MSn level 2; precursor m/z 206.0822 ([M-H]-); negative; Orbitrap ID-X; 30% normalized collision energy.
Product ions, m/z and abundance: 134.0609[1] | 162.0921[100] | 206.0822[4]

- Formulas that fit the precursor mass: C11H13NO3 (-0.3 ppm), C9H15F2NS (+0.7 ppm), C6H14ClN5O (+3.8 ppm), C5H14N5O2P (+4.7 ppm)
- Predicted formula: C11H13NO3
- Major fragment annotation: 162.0921 C10H12NO-
- What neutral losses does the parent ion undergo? CO2 (carbon dioxide) to 162.0921
- Structural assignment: Cn1cc(C(=O)O)c2c(c1=O)CCCC2
